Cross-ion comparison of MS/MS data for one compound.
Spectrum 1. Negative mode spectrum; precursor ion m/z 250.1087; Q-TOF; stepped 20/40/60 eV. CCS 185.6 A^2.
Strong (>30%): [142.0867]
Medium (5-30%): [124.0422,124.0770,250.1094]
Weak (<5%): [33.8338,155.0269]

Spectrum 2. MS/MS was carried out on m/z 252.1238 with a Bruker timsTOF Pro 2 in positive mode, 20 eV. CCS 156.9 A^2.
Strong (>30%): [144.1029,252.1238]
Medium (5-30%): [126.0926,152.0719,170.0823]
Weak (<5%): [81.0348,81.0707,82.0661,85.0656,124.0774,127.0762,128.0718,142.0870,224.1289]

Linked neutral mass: 251.1160 from 250.1087 as [M-H]-, 251.1165 from 252.1238 as [M+H]+
Formula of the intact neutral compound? C13H17NO4
Peak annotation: from the [M-H]- precursor, 142.0867 C7H12NO2-; 124.0770 C7H10NO-; 124.0422 C6H6NO2-
Can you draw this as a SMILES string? O=C(O)CC1CCN(C(=O)Cc2ccoc2)CC1
Name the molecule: 2-{1-[2-(furan-3-yl)acetyl]piperidin-4-yl}acetic acid
